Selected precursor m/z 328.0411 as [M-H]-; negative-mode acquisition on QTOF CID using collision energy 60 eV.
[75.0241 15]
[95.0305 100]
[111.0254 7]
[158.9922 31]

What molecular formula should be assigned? C12H12FN3O5S
Major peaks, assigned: 158.9922 C6H4FO2S-; 111.0254 C6H4FO-; 95.0305 C6H4F-; 75.0241 C6H3-
Structure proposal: O=C(O)c1ccc(S(=O)(=O)Nc2cnn(CCO)c2)cc1F
